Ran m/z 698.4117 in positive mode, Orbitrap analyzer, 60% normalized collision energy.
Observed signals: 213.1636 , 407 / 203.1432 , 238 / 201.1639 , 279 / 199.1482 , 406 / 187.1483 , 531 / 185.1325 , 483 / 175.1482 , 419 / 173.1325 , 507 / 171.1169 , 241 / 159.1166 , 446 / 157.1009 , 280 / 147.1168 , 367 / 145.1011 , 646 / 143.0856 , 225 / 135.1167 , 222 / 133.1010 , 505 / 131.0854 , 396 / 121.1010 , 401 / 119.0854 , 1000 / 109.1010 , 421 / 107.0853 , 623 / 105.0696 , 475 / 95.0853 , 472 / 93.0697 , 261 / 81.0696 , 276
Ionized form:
[M+NH4]+
MolecularFormula:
C36H56O12
Putative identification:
Suavissimoside R1
Proposed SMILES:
CC1CCC2(C(=O)OC3OC(CO)C(O)C(O)C3O)CCC3(C)C(=CCC4C5(C)CC(O)C(O)C(C)(C(=O)O)C5CCC43C)C2C1(C)O
